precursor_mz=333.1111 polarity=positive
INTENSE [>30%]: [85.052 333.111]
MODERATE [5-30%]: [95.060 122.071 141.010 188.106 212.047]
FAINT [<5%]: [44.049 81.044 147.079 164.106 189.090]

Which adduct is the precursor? [M+H]+
Candidate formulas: C16H17ClN4O2 (-0.5 ppm), C11H17ClF4N4O (+3.4 ppm), C12H18FN4O4P (-3.5 ppm), C17H12N6O2 (+5.0 ppm); 40 CHNOPSFCl formulas within 5 ppm
Deduce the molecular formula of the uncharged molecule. C16H17ClN4O2
Predicted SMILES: Cc1cc2n(CCNC(=O)COc3ccc(Cl)cc3)ccn2n1
Which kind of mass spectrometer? Orbitrap ID-X, MSn scans merged into one pseudo-MS2
Collision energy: NCE 15/20/30/40/60 merged
